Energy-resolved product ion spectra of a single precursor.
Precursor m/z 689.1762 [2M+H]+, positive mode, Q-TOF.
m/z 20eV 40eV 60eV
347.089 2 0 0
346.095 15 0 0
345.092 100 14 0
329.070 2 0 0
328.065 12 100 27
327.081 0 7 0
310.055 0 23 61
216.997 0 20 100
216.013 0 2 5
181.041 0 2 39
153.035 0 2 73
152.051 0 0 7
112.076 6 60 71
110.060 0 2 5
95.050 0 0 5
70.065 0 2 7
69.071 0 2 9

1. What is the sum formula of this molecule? C14H17FN2O5S
2. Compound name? 5-({[1-(carbamoylmethyl)cyclopropyl]methyl}sulfamoyl)-2-fluoro-3-methylbenzoic acid
3. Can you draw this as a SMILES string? Cc1cc(S(=O)(=O)NCC2(CC(N)=O)CC2)cc(C(=O)O)c1F
